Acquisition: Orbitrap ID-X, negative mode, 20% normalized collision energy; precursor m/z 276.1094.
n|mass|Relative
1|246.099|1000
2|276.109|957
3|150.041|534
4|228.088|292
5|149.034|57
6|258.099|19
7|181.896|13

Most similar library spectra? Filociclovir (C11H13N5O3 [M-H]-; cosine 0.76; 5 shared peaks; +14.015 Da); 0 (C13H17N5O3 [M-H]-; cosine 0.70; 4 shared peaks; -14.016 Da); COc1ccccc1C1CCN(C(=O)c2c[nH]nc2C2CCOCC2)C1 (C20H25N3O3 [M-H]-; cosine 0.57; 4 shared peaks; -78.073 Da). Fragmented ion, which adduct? [M-H]-. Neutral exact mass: 277.1175. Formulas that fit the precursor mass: C7H15F4N5O2 (+1.8 ppm), C11H19NO7 (+1.9 ppm), C10H17F2N5S (-2.2 ppm), C12H15N5O3 (-2.9 ppm), C12H18ClF2N3 (+3.4 ppm); 9 CHNOPSFCl formulas within 5 ppm. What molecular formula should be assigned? C12H15N5O3. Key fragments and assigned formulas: 246.099 C11H12N5O2-, 228.088 C11H10N5O-, 150.041 C5H4N5O-. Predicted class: Nucleosides, nucleotides, and analogues / Nucleoside and nucleotide analogues. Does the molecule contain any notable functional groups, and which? alcohol, imidazole, pyrimidine. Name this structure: Entecavir. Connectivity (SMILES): OCC1C(=C)C(n2cnc3c(=O)nc(N)[nH]c32)CC1O.
